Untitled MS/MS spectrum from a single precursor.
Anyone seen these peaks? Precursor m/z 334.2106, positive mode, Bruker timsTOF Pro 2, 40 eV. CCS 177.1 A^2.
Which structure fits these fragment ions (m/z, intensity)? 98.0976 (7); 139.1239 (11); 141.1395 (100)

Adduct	[M+H]+
Precursor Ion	C16H27F3N3O+
Fragments	141.1395 C8H17N2+, 139.1239 C8H15N2+, 98.0976 C6H12N+
Formula	C16H26F3N3O
Smiles	O=C(NC(C1CCCC1)C(F)(F)F)N1CCN2CCCCC2C1
